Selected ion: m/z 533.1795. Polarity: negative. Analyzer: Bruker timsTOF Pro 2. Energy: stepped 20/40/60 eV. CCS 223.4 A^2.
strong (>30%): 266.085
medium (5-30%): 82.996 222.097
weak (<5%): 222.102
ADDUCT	[2M-H]-
FORMULA	C13H17NO3S
FRAGMENTS	266.085 C13H16NO3S-; 82.996 C4H3S-
SMILES	O=C(O)CCC1CCCCN1C(=O)c1cccs1
